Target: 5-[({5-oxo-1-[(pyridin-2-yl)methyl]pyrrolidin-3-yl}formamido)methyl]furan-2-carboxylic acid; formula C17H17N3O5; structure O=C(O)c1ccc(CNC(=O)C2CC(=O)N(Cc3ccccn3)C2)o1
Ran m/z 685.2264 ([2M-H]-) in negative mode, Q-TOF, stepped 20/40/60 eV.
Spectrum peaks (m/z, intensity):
**TALL [30-100%]** 178.051 [C9H8NO3-]; 298.119 [C16H16N3O3-]; 342.110 [C17H16N3O5-]
**MEDIUM [5-30%]** 218.093 [C11H12N3O2-]
**SHORT [0-5%]** 685.221
Ion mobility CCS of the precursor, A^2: 250.0
